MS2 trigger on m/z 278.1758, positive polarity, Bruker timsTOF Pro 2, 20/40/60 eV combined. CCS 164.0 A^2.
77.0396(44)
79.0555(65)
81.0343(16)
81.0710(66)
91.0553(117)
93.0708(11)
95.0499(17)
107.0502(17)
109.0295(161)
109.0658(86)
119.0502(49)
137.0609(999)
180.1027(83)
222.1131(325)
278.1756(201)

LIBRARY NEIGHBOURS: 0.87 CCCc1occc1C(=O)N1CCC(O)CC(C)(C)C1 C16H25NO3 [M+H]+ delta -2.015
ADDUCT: [M+H]+
FORMULA: C16H23NO3
SMILES: CC(C)c1ccoc1C(=O)N1CCOCC1CC1CC1
NAME: 3-(cyclopropylmethyl)-4-[3-(propan-2-yl)furan-2-carbonyl]morpholine
